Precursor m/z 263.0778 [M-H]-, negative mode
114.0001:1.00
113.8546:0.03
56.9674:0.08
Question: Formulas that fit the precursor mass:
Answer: C12H13FN4S (+2.2 ppm), C9H11F3N4O2 (+6.3 ppm), C8H13FN4O5 (-7.3 ppm), C14H11F3N2 (-8.9 ppm); 22 CHNOPSFCl formulas within 10 ppm
Question: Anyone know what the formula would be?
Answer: C12H13FN4S
Question: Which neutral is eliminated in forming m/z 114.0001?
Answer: C10H10F
Question: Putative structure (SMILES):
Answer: c1c(F)ccc2c1C(Sc1nnc(N)[nH]1)CCC2
Question: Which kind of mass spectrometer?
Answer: Bruker timsTOF Pro 2
Question: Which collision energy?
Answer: 60 eV
Question: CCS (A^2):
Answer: 185.2
